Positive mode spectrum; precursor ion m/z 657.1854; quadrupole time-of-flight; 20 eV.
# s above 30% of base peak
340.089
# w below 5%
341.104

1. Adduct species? [2M+Na]+
2. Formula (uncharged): C13H14F3N3O3
3. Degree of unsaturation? 7
